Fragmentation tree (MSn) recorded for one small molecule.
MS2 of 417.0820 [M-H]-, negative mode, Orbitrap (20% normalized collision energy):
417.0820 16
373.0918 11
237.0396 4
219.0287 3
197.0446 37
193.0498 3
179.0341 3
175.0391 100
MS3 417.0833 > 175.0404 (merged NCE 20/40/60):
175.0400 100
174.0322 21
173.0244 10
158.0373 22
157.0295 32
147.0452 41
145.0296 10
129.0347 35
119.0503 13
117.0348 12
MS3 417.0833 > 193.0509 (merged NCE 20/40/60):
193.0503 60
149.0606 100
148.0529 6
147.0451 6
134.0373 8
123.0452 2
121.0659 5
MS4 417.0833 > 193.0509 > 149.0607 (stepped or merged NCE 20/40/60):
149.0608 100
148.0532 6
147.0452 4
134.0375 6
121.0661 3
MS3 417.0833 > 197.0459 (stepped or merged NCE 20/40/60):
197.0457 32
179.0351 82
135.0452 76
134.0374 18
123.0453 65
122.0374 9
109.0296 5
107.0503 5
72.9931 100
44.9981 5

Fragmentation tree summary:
C20H17O10- -(C10H10O7)-> C10H7O3-
C20H17O10- -(C10H8O6)-> C10H9O4- -(CO2)-> C9H9O2-
C20H17O10- -(C11H8O5)-> C9H9O5-
1. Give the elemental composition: C20H18O10
2. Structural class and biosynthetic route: Shikimates and Phenylpropanoids > Phenylpropanoids (C6-C3)
3. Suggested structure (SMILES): C(C(=O)O)c1c(C=CC(=O)OC(Cc2ccc(O)c(O)c2)C(=O)O)ccc(O)c1O
4. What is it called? Salvianolic acid D
5. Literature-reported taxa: Salvia miltiorrhiza, Salvia chinensis and others
